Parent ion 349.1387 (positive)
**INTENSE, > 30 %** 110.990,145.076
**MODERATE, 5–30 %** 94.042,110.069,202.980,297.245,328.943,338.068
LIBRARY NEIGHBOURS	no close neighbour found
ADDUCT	[M+H]+
NEUTRAL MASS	348.1308
FORMULA	C18H21FN2O2S
SMILES	CCN(C(=O)CN(C)C(=O)c1cccs1)C(C)c1ccc(F)cc1
INSTRUMENT	Bruker timsTOF Pro 2
COLLISION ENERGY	60 eV
CCS	259.0
